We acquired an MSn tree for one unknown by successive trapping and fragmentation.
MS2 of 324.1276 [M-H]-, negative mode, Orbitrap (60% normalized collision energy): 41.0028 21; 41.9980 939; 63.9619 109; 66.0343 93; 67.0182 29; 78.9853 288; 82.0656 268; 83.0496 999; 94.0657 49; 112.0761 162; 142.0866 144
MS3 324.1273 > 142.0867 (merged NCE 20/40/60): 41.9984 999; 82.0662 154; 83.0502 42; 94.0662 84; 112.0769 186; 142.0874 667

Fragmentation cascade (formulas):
C16H22NO4S- -(C9H10O2S)-> C7H12NO2-
- Which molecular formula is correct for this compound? C16H23NO4S
- Proposed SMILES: Cc1ccc(CNC(=O)C2(C(C)C)COC2)cc1S(C)(=O)=O
